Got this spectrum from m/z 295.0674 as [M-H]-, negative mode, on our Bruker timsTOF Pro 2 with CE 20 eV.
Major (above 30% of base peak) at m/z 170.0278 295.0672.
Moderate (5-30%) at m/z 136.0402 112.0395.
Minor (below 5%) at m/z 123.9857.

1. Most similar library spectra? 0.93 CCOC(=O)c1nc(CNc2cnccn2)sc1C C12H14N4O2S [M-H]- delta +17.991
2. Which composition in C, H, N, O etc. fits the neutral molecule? C12H13FN4O2S
3. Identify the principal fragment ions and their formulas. 170.0278 C7H8NO2S-
4. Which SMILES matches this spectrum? O(CC)C(=O)c1nc(CNc2cc(F)ncn2)sc1C
